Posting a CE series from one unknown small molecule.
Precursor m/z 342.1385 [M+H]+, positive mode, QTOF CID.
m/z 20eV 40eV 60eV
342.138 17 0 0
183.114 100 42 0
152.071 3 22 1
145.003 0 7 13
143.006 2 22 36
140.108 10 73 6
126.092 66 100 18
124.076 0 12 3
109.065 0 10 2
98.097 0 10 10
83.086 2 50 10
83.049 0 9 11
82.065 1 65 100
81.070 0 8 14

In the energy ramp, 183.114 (C9H15N2O2+) starts as the base peak and 82.065 (C5H8N+) ends as it.
Major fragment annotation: 183.114 C9H15N2O2+; 152.071 C8H10NO2+; 143.006 C7H5ClF+; 140.108 C8H14NO+; 126.092 C7H12NO+; 98.097 C6H12N+; 83.086 C6H11+; 83.049 C5H7O+
Proposed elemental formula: C16H21ClFN3O2
Output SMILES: CNC(=O)CC1CCN(C(=O)NCc2ccc(Cl)cc2F)CC1
